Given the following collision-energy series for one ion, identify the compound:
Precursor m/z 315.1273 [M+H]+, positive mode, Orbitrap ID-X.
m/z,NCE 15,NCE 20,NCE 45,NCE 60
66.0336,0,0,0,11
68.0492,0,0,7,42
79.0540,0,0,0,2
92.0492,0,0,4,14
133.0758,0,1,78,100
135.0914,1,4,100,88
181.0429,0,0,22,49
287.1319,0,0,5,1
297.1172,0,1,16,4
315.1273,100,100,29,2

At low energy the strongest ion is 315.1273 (C16H19N4OS+), but at high energy 133.0758 (C8H9N2+) outgrows it.
- Composition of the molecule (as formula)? C16H18N4OS
- Structure, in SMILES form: C1CCCc2nc(NC(=O)c3cc(C)nc(C4CC4)n3)sc21
